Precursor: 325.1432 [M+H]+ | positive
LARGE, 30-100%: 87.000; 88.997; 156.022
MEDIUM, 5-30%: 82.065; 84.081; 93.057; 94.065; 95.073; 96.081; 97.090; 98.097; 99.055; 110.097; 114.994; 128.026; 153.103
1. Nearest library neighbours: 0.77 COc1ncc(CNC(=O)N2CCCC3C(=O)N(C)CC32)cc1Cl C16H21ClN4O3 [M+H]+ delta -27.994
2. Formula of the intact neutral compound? C15H21ClN4O2
3. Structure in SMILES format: COc1ncc(CNC(=O)N2CC3CCN(C)C3C2)cc1Cl
4. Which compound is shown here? rac-(3aR,6aR)-N-[(5-chloro-6-methoxypyridin-3-yl)methyl]-1-methyl-octahydropyrrolo[3,4-b]pyrrole-5-carboxamide
5. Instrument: Bruker timsTOF Pro 2
6. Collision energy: 60 eV
7. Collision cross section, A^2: 170.3
